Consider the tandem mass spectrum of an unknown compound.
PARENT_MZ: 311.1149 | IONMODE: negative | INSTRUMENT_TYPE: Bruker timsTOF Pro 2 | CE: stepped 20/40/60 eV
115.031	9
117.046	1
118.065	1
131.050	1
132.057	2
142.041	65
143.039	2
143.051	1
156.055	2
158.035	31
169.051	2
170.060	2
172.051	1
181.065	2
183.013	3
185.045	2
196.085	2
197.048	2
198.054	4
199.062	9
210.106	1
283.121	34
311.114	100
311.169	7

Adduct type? [M-H]-
Give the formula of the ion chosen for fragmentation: C16H15N4O3-
What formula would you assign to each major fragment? 283.121 C15H15N4O2-, 199.062 C10H7N4O-, 142.041 C8H4N3-, 115.031 C7H3N2-
Identify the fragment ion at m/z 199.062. C10H7N4O-
Losses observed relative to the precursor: CO (carbon monoxide) to 283.121
Determine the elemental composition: C16H16N4O3
What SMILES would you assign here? O=C(Nc1cccc2[nH]cnc12)c1coc(C2CCOCC2)n1
